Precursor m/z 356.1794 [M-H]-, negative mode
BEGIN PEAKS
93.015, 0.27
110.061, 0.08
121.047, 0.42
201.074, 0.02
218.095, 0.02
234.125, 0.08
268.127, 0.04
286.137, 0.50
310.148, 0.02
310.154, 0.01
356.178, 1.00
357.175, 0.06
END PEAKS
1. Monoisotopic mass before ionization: 357.1864
2. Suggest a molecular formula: C17H25F2N3O3
3. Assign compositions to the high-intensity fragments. 286.137 C13H18F2N3O2-, 234.125 C12H16N3O2-, 121.047 C5H7F2O-, 110.061 C6H8NO-, 93.015 C6H2F-
4. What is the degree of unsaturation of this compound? 6
5. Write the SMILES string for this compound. CCn1ccnc1C(NC(=O)C(F)(F)C1(O)CCC1)C1CCOCC1
6. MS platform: Bruker timsTOF Pro 2
7. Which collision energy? 20/40/60 eV combined
8. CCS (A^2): 199.1
